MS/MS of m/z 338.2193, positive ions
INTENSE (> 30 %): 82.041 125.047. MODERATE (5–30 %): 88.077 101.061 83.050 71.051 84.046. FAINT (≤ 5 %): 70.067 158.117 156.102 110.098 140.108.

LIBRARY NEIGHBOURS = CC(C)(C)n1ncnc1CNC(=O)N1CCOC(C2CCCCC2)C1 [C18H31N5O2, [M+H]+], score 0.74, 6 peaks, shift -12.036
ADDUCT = [M+H]+
CANDIDATE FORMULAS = C16H27N5O3 (+1.9 ppm), C16H35NO2S2 (+3.3 ppm), C15H32ClN3O3 (-3.5 ppm); 16 CHNOPSFCl formulas within 10 ppm
FORMULA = C16H27N5O3
SMILES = CC1CN(C(=O)NCc2ncnn2C(C)(C)C)CC2(CCOC2)O1
INSTRUMENT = Bruker timsTOF Pro 2
COLLISION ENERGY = 60 eV
CCS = 185.5
